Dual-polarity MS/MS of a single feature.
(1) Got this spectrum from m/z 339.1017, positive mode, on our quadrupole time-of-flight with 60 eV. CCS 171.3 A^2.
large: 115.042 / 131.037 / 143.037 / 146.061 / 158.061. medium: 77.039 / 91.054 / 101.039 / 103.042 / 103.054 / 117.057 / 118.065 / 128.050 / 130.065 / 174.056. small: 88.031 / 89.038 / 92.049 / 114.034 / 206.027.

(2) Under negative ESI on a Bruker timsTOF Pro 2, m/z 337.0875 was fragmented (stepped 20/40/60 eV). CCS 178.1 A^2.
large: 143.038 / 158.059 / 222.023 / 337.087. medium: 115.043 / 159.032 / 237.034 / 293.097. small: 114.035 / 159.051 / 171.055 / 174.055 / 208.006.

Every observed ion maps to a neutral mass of 338.0944 from 339.1017 as [M+H]+; 338.0948 from 337.0875 as [M-H]-.
{"formula": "C15H18N2O5S", "fragments": "from the [M-H]- precursor, 293.097 C14H17N2O3S-, 237.034 C10H9N2O3S-, 222.023 C10H8NO3S-, 158.059 C10H8NO-, 115.043 C8H5N-", "smiles": "COc1ccc(S(=O)(=O)NC(C(=O)O)C(C)C)c2ncccc12"}
